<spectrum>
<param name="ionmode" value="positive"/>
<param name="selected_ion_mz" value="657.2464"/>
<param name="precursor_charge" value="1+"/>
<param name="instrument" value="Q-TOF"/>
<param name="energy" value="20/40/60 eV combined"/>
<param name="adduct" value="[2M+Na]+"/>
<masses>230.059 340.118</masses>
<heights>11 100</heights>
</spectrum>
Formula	C15H16FN5O2
Precursor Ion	C30H32F2N10NaO4+
Fragments	340.118 C15H16FN5NaO2+; 230.059 C11H10FNNaO2+
Smiles	O=C(O)C1Cc2cc(F)ccc2N(Cc2nnnn2C2CC2)C1
